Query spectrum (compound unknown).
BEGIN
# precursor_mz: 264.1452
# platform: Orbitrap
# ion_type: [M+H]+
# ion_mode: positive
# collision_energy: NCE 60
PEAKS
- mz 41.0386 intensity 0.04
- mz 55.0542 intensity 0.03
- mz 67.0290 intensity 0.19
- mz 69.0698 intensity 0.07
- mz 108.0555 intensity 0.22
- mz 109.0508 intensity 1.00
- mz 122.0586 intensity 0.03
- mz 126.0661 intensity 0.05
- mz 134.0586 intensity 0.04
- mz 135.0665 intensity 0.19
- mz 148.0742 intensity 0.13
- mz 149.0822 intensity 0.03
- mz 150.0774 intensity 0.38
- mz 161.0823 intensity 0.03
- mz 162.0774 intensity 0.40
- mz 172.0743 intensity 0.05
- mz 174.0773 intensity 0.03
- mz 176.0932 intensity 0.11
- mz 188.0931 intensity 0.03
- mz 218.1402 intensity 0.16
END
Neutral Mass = 263.1382
Precursor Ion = C12H18N5O2+
Formula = C12H17N5O2
Groups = carboxylic acid, pyrimidine
Smiles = CCCCC(Nc1cc(C)nc2ncnn12)C(=O)O
